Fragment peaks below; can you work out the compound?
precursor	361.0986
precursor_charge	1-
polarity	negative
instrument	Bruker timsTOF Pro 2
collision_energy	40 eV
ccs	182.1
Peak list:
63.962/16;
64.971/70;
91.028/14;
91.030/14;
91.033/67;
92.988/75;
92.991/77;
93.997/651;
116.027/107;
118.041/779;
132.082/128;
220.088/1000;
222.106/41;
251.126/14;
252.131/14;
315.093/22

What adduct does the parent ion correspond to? [M+HCOO]-. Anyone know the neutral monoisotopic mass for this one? 316.0994. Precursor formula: C16H17N4O4S-. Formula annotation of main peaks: 220.088 C14H10N3-, 118.041 C6H4N3-, 93.997 CH4NO2S-. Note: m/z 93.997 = CH4NO2S-. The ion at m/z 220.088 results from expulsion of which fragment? C2H7NO4S. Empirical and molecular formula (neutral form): C15H16N4O2S. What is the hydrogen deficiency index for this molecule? 10. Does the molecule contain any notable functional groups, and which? aniline nitrogen; nitrile; sulfonamide; benzene ring; pyridine. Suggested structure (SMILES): CNS(=O)(=O)Cc1ccc(CNc2ccc(C#N)cn2)cc1.
